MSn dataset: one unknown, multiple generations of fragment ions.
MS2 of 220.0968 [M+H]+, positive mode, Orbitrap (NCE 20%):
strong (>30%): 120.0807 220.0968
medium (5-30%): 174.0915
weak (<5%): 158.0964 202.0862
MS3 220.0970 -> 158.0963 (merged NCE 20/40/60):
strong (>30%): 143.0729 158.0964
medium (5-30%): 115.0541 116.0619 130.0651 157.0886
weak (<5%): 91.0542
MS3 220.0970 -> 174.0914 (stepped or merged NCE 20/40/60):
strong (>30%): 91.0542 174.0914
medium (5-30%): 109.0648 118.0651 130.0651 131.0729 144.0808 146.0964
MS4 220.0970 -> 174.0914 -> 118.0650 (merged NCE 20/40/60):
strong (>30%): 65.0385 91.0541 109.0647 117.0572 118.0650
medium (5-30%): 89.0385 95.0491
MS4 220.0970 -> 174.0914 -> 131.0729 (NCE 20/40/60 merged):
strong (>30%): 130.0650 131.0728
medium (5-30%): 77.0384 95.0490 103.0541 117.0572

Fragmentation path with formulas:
C12H14NO3+ -(CH2O3)-> C11H12N+
C12H14NO3+ -(CH2O2)-> C11H12NO+ -(C3H4O)-> C8H8N+
C12H14NO3+ -(CH2O2)-> C11H12NO+ -(C2H3O)-> C9H9N+
{"formula": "C12H13NO3", "smiles": "Cc1cccc(N2CC(C(=O)O)CC2=O)c1"}
